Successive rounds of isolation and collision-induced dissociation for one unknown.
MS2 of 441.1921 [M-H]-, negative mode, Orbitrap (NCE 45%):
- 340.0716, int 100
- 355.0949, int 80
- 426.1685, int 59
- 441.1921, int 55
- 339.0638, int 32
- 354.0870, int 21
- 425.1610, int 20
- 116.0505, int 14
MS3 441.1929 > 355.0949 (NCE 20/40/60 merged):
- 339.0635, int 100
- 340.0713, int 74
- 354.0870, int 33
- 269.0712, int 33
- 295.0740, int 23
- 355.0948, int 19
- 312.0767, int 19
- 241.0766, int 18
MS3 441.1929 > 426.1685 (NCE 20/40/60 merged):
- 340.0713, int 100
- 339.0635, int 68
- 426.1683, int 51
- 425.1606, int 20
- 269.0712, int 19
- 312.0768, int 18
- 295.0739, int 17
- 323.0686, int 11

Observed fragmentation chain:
C26H25N4O3- -(C5H12N)-> C21H13N3O3-
C26H25N4O3- -(CH3)-> C25H22N4O3-
{"formula": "C26H26N4O3", "class": "Indoles and derivatives / N-alkylindoles", "smiles": "COc1ccc2c(c1)c(C1=C(c3c[nH]c4ccccc34)C(=O)NC1=O)cn2CCCN(C)C"}
